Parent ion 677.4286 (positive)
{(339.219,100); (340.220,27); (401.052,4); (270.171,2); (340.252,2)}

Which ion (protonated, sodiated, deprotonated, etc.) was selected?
[2M+H]+
Neutral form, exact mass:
338.2107
Which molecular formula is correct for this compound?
C20H26N4O
Which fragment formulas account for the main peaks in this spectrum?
339.219 C20H27N4O+
MS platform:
Bruker timsTOF Pro 2
Collision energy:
20/40/60 eV combined
CCS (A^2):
258.3
